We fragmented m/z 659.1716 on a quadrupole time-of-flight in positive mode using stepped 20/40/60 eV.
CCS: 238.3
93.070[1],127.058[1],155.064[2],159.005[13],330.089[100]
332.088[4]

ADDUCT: [2M+H]+
NEUTRAL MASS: 329.0810
FORMULA: C14H14F3N3OS
SMILES: CC(C)(C)c1nnc(CNC(=O)c2ccc(F)c(F)c2F)s1
